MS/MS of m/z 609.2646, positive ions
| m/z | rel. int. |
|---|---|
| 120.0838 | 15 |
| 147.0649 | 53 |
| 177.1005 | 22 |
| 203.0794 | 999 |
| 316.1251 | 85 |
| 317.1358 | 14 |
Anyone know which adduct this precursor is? [2M+Na]+. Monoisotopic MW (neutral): 293.1376. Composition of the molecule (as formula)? C14H19N3O4. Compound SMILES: O=C(O)C1COCCN1C(=O)c1ccn(C2CCCC2)n1. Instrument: Bruker timsTOF Pro 2. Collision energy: 60 eV. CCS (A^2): 238.8.
